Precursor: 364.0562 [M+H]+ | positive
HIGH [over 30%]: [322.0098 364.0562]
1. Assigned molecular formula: C15H15BrFN5
2. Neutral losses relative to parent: C3H6 (propene) to 322.0098
3. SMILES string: Cc1nc(-c2cnc(-c3ccc(Br)cc3F)[nH]2)n(C(C)C)n1
4. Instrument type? Orbitrap ID-X
5. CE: NCE 20%
